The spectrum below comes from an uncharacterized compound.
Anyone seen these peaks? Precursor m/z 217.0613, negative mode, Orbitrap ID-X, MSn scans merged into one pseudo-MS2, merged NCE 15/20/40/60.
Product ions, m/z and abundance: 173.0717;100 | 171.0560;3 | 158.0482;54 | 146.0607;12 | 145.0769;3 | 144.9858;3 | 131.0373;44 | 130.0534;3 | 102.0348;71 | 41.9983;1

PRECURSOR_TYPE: [M-H]-. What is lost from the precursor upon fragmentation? CO2 (carbon dioxide) to 173.0717. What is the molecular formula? C11H10N2O3. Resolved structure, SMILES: Cn1nc(CC(=O)O)c2ccccc2c1=O.
